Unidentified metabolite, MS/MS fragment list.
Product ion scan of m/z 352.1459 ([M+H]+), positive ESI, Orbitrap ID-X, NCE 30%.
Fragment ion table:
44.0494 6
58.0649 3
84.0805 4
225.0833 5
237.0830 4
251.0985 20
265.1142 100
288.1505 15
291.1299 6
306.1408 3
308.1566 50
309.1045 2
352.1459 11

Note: [M+H]+ assumed; M = 352.1459 - 1.0073 = 351.1386 Da.
34 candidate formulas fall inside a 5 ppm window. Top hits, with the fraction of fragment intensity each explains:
C21H22NO2P -0.5 ppm, 97%
C11H21N5O8 -1.1 ppm, 97%
C17H19F2N3O3 -2.3 ppm, 100%
C8H21F3N7O3P -2.7 ppm, 100%
Tied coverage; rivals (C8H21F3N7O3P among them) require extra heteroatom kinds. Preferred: C17H19F2N3O3, -2.3 ppm, RDBE 9.
Top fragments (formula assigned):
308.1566 C16H20F2N3O+, loss of carbon dioxide (CO2)
291.1299 C16H17F2N2O+, loss of CH3NO2
288.1505 C16H19FN3O+, loss of CHFO2
265.1142 C14H15F2N2O+, loss of C3H5NO2
251.0985 C13H13F2N2O+, loss of C4H7NO2
237.0830 C12H11F2N2O+, loss of C5H9NO2
225.0833 C11H11F2N2O+, loss of C6H9NO2
84.0805 C5H10N+, loss of C12H10F2N2O3
44.0494 C2H6N+, loss of C15H14F2N2O3
Fragment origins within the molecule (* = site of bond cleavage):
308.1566 *c1cn(CC)c2c(F)c(N3CCNC(C)C3)c(F)cc2c1=O
84.0805 *CCNC(C)C*
Assigned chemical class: Quinolines and derivatives / Quinoline carboxylic acids
Assigned: lomefloxacin / C17H19F2N3O3 / CCn1cc(C(=O)O)c(=O)c2cc(F)c(N3CCNC(C)C3)c(F)c21
